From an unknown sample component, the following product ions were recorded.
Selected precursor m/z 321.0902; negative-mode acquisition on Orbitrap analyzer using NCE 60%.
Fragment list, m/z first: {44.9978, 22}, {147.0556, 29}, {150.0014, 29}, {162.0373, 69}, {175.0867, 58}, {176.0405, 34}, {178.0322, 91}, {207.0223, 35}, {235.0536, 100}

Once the [M-H]- adduct is accounted for, M = 321.0902 + 1.0073 = 322.0975 Da.
35 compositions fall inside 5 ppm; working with C15H18N2O4S (-3.9 ppm; RDBE 8).
Given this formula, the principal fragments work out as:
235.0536 C11H11N2O2S-, loss of C4H6O2
207.0223 C9H7N2O2S-, loss of C6H10O2
178.0322 C9H8NOS-, loss of C6H9NO3
176.0405 C9H8N2S-, loss of C6H9O4
162.0373 C9H8NS-, loss of C6H9NO4
Likely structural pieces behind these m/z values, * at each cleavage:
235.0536 *C(=O)Nc1sc2c(c1C(=O)NC)CCCC2
The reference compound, CNC(=O)c1c(NC(=O)C2=COCCO2)sc2c1CCCC2, has the formula C15H18N2O4S.
